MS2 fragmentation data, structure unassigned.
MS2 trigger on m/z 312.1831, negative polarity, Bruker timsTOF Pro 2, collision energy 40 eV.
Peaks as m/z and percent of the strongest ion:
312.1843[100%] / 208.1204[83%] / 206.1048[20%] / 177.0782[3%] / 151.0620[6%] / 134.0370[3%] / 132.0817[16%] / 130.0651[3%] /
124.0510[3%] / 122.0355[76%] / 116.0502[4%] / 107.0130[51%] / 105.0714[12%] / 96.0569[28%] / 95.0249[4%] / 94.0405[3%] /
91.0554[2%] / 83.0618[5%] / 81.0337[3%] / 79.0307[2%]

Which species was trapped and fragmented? [M-H]-. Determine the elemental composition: C17H23N5O. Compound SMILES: C1CN(C(=O)Nc2ccnn2C)CCN1Cc1ccccc1C. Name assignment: N-(1-methyl-1H-pyrazol-5-yl)-4-[(2-methylphenyl)methyl]piperazine-1-carboxamide.
